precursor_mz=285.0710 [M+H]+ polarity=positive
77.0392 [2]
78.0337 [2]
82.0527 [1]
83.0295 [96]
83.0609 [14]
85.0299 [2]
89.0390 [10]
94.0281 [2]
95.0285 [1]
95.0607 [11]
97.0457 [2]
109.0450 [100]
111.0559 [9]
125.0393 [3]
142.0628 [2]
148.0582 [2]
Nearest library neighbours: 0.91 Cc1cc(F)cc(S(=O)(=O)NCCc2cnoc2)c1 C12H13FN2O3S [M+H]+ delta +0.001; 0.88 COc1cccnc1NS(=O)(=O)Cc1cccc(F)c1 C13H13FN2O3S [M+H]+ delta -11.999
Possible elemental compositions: C12H13FN2O3S (+2.2 ppm), C11H12N2O7 (-2.6 ppm), C15H12N2O2S (+6.2 ppm), C13H14FO4P (+8.3 ppm), C9H17O8P (-8.4 ppm); 46 CHNOPSFCl formulas within 10 ppm
Which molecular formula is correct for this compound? C12H13FN2O3S
Label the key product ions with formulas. 109.0450 C7H6F+; 95.0607 C5H7N2+; 83.0609 C4H7N2+
Chemical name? 2-fluoro-6-methyl-N-[2-(1,2-oxazol-4-yl)ethyl]benzene-1-sulfonamide
Structure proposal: Cc1cccc(F)c1S(=O)(=O)NCCc1cnoc1
Instrument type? Bruker timsTOF Pro 2
Energy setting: 60 eV
Collision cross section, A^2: 161.0
